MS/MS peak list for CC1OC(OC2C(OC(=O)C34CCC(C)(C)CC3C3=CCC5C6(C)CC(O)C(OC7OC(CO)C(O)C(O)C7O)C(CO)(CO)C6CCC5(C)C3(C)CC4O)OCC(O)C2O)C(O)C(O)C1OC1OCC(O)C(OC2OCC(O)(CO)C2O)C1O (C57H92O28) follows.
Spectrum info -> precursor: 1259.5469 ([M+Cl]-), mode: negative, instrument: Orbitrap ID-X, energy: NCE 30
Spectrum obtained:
mz,intensity
131.035,33
469.155,100
541.177,20
681.381,19
